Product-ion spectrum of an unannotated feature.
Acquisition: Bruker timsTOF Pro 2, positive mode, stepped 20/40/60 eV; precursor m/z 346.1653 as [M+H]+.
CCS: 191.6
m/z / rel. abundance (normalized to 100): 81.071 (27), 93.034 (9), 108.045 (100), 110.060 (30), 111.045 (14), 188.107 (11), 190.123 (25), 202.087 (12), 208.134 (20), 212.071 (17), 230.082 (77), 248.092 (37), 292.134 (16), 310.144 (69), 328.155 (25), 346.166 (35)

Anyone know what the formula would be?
C19H23NO5
Annotated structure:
O=C(O)C1(C(=O)Nc2ccc(OC3CCCCC3O)cc2)CC=CC1
